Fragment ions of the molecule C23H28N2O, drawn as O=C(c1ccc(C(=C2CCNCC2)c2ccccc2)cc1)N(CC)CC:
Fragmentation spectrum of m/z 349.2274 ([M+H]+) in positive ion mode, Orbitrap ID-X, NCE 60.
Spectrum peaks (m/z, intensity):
  mass_to_charge: 44.0129 height: 0.34
  mass_to_charge: 55.0540 height: 0.25
  mass_to_charge: 56.0493 height: 0.21
  mass_to_charge: 72.0440 height: 1.00
  mass_to_charge: 82.0648 height: 0.35
  mass_to_charge: 91.0538 height: 0.50
  mass_to_charge: 100.0753 height: 0.36
  mass_to_charge: 118.0410 height: 0.32
  mass_to_charge: 156.0565 height: 0.37
  mass_to_charge: 166.0774 height: 0.25
  mass_to_charge: 204.0934 height: 0.49
  mass_to_charge: 221.0959 height: 0.24
  mass_to_charge: 233.0959 height: 0.33
  mass_to_charge: 247.1120 height: 0.48
